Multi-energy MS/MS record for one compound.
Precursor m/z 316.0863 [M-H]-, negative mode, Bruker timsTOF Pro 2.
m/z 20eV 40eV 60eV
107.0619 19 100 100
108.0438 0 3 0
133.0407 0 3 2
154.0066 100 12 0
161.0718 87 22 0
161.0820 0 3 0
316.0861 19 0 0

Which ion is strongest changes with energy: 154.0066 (C7H5ClNO-) at the low end, 107.0619 (C6H7N2-) at the high end.
Q: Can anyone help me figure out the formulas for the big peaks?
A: 161.0718 C9H9N2O-, 154.0066 C7H5ClNO-, 107.0619 C6H7N2-
Q: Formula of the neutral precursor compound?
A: C16H16ClN3O2
Q: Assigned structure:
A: Clc1ccc(C(=O)NCCC(=O)Nc2ccc(C)cn2)cc1
Q: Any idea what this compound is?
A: 3-[(4-chlorophenyl)formamido]-N-(5-methylpyridin-2-yl)propanamide
